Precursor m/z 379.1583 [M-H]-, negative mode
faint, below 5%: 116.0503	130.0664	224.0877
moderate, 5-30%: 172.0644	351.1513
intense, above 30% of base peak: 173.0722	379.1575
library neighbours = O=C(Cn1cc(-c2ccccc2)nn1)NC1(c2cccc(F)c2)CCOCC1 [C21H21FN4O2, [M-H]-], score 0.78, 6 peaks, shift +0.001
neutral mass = 380.1649
candidate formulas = C21H21FN4O2 (+1.9 ppm), C11H22F2N10OS (-2.9 ppm), C9H27F2N8O2PS (-7.3 ppm); 95 CHNOPSFCl formulas within 10 ppm
formula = C21H21FN4O2
groups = amide, benzene ring, aryl fluoride
smiles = O=C(Cn1cc(-c2ccccc2)nn1)NC1(c2ccc(F)cc2)CCOCC1
instrument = Bruker timsTOF Pro 2
collision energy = 20 eV
ccs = 196.4
